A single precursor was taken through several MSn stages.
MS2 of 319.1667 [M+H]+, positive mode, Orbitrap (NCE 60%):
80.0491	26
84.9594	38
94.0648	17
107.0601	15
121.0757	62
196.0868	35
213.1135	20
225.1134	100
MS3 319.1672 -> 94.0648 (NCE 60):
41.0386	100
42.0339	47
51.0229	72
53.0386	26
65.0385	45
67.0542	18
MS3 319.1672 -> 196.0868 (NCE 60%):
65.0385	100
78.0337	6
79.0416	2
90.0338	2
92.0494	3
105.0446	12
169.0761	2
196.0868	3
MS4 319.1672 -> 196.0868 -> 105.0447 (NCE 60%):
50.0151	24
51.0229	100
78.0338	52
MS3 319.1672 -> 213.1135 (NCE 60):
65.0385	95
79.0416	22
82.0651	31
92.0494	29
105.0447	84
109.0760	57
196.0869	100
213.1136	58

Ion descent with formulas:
C18H19N6+ -(C12H11N5)-> C6H8N+
C18H19N6+ -(C6H9N3)-> C12H10N3+ -(C6H5N)-> C6H5N2+
C18H19N6+ -(C6H6N2)-> C12H13N4+
Question: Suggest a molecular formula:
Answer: C18H18N6
Question: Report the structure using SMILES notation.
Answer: c1cncc(-c2nc3c(c(N4CCc5cn[nH]c5C4)n2)CCC3)c1
